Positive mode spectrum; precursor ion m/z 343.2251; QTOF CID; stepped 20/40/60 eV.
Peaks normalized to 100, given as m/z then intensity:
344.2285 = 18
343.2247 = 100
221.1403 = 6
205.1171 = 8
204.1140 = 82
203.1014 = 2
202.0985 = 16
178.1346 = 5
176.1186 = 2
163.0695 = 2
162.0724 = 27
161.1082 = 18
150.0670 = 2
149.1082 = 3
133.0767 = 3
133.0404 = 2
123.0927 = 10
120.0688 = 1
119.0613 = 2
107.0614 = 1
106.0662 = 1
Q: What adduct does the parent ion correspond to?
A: [M+H]+
Q: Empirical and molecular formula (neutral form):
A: C18H26N6O
Q: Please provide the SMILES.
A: C1CCCN1c1ccc(CNC(=O)NC(C)c2cnn(C)c2C)cn1
